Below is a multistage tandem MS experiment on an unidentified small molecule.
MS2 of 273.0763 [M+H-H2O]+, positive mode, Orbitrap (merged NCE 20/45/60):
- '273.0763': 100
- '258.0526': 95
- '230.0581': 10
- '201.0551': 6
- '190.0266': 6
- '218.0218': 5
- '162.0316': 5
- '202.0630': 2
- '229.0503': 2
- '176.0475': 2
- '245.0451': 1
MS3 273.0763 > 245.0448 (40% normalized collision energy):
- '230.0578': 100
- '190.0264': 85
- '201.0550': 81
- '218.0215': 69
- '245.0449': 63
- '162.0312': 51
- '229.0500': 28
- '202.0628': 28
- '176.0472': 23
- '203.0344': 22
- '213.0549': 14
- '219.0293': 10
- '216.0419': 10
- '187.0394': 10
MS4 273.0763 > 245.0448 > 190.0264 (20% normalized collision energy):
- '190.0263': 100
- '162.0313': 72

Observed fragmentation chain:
C15H13O5+ -(C2H4)-> C13H9O5+ -(C3H3O)-> C10H6O4+
Q: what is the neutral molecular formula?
C15H14O6
In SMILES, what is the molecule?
COc1cc(O)cc2cc3c(c(O)c12)C(=O)CC(C)(O)O3
Compound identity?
O8-Demethylfonsecin B
